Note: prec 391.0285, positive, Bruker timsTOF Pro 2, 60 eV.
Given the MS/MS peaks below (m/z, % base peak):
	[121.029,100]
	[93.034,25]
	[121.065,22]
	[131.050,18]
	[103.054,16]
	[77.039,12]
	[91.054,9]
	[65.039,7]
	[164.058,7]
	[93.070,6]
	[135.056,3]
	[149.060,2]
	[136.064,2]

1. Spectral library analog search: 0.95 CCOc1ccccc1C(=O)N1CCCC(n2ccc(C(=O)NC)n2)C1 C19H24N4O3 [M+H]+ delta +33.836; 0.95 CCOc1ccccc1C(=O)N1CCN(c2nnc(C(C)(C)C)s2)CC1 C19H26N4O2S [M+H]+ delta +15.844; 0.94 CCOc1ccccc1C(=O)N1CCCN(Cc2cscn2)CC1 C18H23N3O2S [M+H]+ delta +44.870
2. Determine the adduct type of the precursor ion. [M+H]+
3. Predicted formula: C17H15BrN2O4
4. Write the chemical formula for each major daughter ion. 121.065 C8H9O+, 121.029 C7H5O2+, 93.034 C6H5O+
5. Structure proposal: CCOc1ccccc1C(=O)Nc1cc2c(cc1Br)NC(=O)CO2
6. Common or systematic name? N-(6-bromo-3-oxo-3,4-dihydro-2H-1,4-benzoxazin-7-yl)-2-ethoxybenzamide
